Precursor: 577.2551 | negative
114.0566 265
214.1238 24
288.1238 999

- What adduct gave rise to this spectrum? [2M-H]-
- What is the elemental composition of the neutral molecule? C16H19NO4
- Major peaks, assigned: 288.1238 C16H18NO4-, 114.0566 C5H8NO2-
- What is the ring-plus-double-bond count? 8
- Name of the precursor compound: 1-[2-(3,4-dihydro-1H-2-benzopyran-1-yl)acetyl]pyrrolidine-3-carboxylic acid
- Compound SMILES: O=C(O)C1CCN(C(=O)CC2OCCc3ccccc32)C1
- Which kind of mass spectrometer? Bruker timsTOF Pro 2
- CE: 40 eV
- Collision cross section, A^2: 232.5
